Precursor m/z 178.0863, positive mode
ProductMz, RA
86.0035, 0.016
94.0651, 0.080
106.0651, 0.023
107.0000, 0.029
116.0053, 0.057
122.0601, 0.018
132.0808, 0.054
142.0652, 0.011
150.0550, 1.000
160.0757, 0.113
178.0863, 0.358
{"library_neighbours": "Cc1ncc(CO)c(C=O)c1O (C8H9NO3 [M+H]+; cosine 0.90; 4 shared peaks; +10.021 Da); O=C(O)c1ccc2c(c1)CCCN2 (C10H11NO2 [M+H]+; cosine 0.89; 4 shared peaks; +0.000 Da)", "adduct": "[M+H]+", "candidate_formulas": "C10H11NO2 (+0.3 ppm)", "formula": "C10H11NO2", "smiles": "O=C(O)c1cccc2c1CCCN2", "instrument": "Orbitrap ID-X", "collision_energy": "NCE 30%"}
